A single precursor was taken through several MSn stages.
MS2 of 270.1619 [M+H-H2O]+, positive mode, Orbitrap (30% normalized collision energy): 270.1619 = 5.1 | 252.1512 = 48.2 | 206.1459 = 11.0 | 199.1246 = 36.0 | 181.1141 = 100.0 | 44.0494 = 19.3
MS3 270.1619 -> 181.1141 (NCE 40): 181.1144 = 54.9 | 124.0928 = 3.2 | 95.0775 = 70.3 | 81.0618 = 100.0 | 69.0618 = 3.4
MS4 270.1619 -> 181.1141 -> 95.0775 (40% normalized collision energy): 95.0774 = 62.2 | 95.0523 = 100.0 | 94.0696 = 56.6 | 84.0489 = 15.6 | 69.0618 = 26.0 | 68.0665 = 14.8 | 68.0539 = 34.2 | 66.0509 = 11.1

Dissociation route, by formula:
C11H21BN3O4+ -(C3H7NO2)-> C8H14BN2O2+
Formula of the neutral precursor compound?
C11H22BN3O5
Compound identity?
Numidargistat
Molecular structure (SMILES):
CC(N)C(=O)N1CC(CCCB(O)O)C(N)(C(=O)O)C1
